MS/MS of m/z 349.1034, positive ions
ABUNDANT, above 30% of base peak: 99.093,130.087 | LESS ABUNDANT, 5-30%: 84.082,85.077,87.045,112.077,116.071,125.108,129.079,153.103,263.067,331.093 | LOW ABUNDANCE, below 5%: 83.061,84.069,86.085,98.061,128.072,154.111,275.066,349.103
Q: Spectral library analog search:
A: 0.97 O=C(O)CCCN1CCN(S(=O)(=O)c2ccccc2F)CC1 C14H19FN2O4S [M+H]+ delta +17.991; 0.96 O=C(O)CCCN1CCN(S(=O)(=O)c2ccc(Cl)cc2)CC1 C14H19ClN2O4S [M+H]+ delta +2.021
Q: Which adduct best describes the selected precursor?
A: [M+H]+
Q: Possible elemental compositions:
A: C14H18F2N2O4S (+1.7 ppm), C18H21O3PS (+3.5 ppm), C15H19F3N2S2 (+5.6 ppm), C10H21ClN2O9 (+7.4 ppm), C14H19ClF2N4S (-7.4 ppm); 109 CHNOPSFCl formulas within 10 ppm
Q: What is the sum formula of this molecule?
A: C14H18F2N2O4S
Q: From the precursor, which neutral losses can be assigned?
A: H2O (water) to 331.093
Q: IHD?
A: 6
Q: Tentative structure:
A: O=C(O)CCCN1CCN(S(=O)(=O)c2cc(F)ccc2F)CC1
Q: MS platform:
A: Bruker timsTOF Pro 2
Q: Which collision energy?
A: 40 eV
Q: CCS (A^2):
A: 175.7
